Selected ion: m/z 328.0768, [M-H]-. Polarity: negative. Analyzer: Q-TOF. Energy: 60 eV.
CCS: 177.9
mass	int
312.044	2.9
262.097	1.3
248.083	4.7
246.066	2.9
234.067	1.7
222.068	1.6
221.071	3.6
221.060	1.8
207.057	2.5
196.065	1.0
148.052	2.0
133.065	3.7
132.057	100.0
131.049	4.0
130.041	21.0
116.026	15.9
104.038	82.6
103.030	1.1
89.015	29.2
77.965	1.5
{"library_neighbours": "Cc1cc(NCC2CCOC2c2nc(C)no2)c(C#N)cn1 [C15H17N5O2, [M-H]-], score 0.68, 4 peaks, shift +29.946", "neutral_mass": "329.0834", "formula": "C16H15N3O3S", "fragments": "132.057 C7H6N3-, 131.049 C9H7O-, 130.041 C7H4N3-, 116.026 C6H2N3-, 104.038 C6H4N2-", "groups": "nitrile; sulfonamide; benzene ring; pyridine", "name": "N-(4-cyano-6-methylpyridin-2-yl)-2-methyl-2,3-dihydro-1-benzofuran-5-sulfonamide", "smiles": "c1c(C#N)cc(C)nc1NS(=O)(=O)c1ccc2c(c1)CC(C)O2"}
